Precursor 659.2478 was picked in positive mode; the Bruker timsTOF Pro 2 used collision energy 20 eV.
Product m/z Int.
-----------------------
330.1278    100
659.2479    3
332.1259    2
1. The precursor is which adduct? [2M+H]+
2. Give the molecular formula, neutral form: C17H19N3O2S
